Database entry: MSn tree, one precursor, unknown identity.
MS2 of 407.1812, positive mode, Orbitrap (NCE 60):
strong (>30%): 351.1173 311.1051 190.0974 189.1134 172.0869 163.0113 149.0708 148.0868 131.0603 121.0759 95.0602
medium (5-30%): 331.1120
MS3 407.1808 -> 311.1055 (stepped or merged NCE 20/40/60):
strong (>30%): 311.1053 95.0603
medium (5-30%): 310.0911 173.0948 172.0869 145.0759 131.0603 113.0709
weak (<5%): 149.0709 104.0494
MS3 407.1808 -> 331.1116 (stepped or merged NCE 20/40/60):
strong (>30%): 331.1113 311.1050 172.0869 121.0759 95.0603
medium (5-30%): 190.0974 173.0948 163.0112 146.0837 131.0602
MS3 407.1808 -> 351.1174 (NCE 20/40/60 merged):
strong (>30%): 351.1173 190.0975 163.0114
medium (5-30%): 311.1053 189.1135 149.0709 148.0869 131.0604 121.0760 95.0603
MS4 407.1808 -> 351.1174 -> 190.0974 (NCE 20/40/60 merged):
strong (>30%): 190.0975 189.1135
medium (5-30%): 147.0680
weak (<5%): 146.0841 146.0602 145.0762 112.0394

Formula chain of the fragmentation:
C19H22F3N6O+ -(C4H10F2)-> C15H12FN6O+
C19H22F3N6O+ -(C4H9F)-> C15H13F2N6O+
C19H22F3N6O+ -(C4H8)-> C15H14F3N6O+
{"adduct": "[M+H]+", "formula": "C19H21F3N6O", "smiles": "c1(C)cc(C)nn1-c1ccc(NC(=O)c2cnn(C(C)(C)C)c2C(F)(F)F)cn1"}
